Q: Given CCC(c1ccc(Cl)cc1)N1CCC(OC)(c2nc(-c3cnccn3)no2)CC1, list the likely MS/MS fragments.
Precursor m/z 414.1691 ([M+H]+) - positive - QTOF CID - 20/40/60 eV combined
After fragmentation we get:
S (over 30%): [153.0476 [C9H10Cl+], 125.0161 [C7H6Cl+]]
M (5 to 30%): [414.1701 [C21H25ClN5O2+], 262.1306 [C12H16N5O2+], 230.1047]
W (up to 5%): [201.0779 [C10H9N4O+], 173.0829 [C9H9N4+], 114.0919 [C6H12NO+]]
